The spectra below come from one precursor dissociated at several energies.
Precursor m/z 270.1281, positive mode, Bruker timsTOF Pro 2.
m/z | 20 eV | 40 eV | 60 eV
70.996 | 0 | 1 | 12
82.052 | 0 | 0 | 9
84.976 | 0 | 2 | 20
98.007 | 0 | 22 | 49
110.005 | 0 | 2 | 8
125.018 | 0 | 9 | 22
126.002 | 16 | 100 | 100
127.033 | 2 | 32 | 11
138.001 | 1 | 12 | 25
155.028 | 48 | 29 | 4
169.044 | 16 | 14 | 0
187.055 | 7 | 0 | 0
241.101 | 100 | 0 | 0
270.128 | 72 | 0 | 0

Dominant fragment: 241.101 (C11H17N2O2S+) at low energy, 126.002 (C5H4NOS+) at high energy.
1. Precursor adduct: [M+H]+
2. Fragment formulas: 241.101 C11H17N2O2S+, 169.044 C7H9N2OS+, 155.028 C6H7N2OS+, 138.001 C6H4NOS+, 127.033 C5H7N2S+, 126.002 C5H4NOS+, 125.018 C5H5N2S+, 98.007 C4H4NS+
3. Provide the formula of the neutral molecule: C12H19N3O2S
4. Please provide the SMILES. CCC1COCCN1C(=O)c1csc(CCN)n1
